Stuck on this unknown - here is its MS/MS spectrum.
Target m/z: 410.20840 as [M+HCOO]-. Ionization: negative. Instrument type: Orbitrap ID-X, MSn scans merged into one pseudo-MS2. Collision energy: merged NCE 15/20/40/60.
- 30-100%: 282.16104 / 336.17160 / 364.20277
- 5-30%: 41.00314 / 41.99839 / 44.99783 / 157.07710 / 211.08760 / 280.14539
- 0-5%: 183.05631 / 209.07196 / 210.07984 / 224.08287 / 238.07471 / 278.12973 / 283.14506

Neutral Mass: 365.2103
Precursor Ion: C23H28N3O4-
Neutral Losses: CH2O2 (formic acid from the adduct) to 364.20277
Diagnostic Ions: 41.99839 = cyanate
Formula: C22H27N3O2
Smiles: Cc1ccc2c(C(=O)N3CCCCCC3)cc(NC(=O)C3CCC3)cc2n1
Name: N-[5-(AZEPANE-1-CARBONYL)-2-METHYLQUINOLIN-7-YL]CYCLOBUTANECARBOXAMIDE
